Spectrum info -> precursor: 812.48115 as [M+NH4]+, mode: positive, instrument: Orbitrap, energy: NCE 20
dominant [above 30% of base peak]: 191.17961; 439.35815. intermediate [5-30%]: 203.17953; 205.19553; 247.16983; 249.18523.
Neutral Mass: 794.4453
Precursor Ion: C42H70NO14+
Fragments: 439.35815 C30H47O2+, 249.18523 C16H25O2+, 191.17961 C14H23+
Formula: C42H66O14
Rdbe: 10
Class: Lipids and lipid-like molecules > Prenol lipids > Terpene glycosides
Np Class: Terpenoids / Triterpenoids
Groups: carboxylic acid, ester, alcohol, glycoside
Name: Wedelin
Smiles: O=C(O)C1OC(OC2CCC3(C)C(CCC4(C)C3CC=C3C5CC(C)(C)CCC5(C(=O)OC5OC(CO)C(O)C(O)C5O)CCC34C)C2(C)C)C(O)C(O)C1O
